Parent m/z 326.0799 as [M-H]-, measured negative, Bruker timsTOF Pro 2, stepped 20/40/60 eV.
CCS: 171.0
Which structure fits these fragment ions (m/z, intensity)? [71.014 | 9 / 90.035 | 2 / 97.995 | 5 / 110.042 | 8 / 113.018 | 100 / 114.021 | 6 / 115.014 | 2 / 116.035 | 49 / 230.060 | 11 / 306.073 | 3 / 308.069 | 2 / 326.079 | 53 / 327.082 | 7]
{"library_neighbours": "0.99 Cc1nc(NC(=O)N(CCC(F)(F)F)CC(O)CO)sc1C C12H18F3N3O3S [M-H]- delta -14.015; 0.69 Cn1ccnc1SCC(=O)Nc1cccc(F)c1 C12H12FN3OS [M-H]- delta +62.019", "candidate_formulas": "C11H16F3N3O3S (+2.2 ppm), C13H17ClF3NO3 (+6.9 ppm), C10H14N7O4P (+8.2 ppm); 67 CHNOPSFCl formulas within 10 ppm", "formula": "C11H16F3N3O3S", "fragments": "306.073 C11H14F2N3O3S-, 230.060 C8H12N3O3S-, 116.035 C4H6NO3-, 113.018 C4H5N2S-, 97.995 C3H2N2S-, 71.014 C3H3O2-", "neutral_losses": "FH (hydrogen fluoride) to 306.073", "groups": "alcohol; urea; thiazole; trifluoromethyl", "smiles": "Cc1csc(NC(=O)N(CCC(F)(F)F)CC(O)CO)n1"}
